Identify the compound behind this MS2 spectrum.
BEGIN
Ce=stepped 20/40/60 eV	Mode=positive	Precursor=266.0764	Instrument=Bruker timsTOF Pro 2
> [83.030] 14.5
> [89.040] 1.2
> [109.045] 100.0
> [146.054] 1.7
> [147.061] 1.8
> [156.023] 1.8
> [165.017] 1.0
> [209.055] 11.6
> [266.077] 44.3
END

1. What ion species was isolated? [M+H]+
2. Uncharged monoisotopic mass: 265.0685
3. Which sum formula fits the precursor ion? C12H13FN3OS+
4. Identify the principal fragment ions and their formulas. 109.045 C7H6F+
5. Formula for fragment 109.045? C7H6F+
6. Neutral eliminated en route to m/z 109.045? C5H7N3OS
7. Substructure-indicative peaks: 109.045 = fluorobenzyl
8. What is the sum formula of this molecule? C12H12FN3OS
9. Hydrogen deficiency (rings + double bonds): 8
10. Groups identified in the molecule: amide, benzene ring, aryl fluoride
11. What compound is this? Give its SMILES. s1nnc(C)c1C(=O)N(C)Cc1ccc(F)cc1
